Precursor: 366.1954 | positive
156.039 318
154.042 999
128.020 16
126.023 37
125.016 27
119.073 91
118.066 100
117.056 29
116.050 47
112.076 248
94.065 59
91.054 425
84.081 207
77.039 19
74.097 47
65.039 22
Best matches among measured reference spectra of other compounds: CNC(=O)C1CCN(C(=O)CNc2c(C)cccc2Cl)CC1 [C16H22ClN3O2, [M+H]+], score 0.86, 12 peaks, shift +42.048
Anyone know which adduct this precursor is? [M+H]+
Anyone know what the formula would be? C19H28ClN3O2
Assign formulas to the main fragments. 154.042 C8H9ClN+; 119.073 C8H9N+; 118.066 C8H8N+; 116.050 C8H6N+; 112.076 C6H10NO+; 94.065 C6H8N+; 91.054 C7H7+; 84.081 C5H10N+
Motif-indicating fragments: 125.016 = chlorobenzyl, 84.081 = tetrahydropyridinium (piperidine type)
What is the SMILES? Cc1ccc(Cl)c(NCC(=O)N2CCC(C(=O)N(C)C(C)C)CC2)c1
Which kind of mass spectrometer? Bruker timsTOF Pro 2
Which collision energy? 60 eV
CCS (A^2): 186.6
